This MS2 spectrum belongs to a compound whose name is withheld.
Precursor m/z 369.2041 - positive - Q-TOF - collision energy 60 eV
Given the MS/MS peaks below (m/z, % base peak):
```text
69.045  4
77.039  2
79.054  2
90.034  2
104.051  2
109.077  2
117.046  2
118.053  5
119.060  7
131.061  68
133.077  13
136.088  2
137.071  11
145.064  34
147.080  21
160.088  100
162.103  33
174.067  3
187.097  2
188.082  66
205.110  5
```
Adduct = [M+H]+
Precursor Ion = C19H25N6O2+
Formula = C19H24N6O2
Groups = amide, alcohol, aniline nitrogen, benzene ring, imidazole
Smiles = CN(C)c1nc2cc(C(=O)NC3CC(Cn4ccnc4)CC3O)ccc2[nH]1
